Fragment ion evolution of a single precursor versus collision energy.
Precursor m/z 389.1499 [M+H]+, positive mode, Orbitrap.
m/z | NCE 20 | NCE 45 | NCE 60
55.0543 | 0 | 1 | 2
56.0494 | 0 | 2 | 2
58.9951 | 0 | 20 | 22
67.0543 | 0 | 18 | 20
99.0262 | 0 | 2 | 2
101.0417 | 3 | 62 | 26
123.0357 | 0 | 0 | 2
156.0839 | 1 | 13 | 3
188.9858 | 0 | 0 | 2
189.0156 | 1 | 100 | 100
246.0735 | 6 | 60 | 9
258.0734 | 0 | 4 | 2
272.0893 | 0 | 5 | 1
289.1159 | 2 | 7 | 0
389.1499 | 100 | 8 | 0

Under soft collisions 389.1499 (C18H24F3N2O2S+) leads; under hard collisions 189.0156 (C8H4F3O2+) leads.
Fragments: 246.0735 C11H11F3NO2+, 189.0156 C8H4F3O2+, 156.0839 C8H14NS+, 101.0417 C5H9S+, 67.0543 C5H7+, 58.9951 C2H3S+
Formula: C18H23F3N2O2S
Smiles: O=C(c1ccc(OC(F)(F)F)cc1)N1CCCN(C2CCSCC2)CC1
